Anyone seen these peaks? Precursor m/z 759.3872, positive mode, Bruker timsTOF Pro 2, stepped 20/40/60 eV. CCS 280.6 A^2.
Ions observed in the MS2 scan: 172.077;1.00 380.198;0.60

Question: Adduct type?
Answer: [2M+H]+
Question: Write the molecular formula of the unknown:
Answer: C22H25N3O3
Question: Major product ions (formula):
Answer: 380.198 C22H26N3O3+; 172.077 C11H10NO+
Question: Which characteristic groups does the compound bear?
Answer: amide, benzene ring, indole, piperidine, furan
Question: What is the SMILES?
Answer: CCn1cc(C(=O)N2CCC(NC(=O)c3ccoc3C)CC2)c2ccccc21
Question: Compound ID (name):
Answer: N-[1-(1-ethyl-1H-indole-3-carbonyl)piperidin-4-yl]-2-methylfuran-3-carboxamide
